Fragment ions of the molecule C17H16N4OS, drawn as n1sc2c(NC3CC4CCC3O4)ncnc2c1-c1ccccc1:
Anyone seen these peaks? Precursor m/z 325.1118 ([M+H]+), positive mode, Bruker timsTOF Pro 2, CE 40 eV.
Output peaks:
MZ	int	assignment
325.1123	50	C17H17N4OS+
241.0546	3	C12H9N4S+
229.0550	100	C11H9N4S+
212.0287	6	C11H6N3S+
202.0442	2
97.0657	8	C6H9O+
79.0553	25	C6H7+
77.0398	12	C6H5+
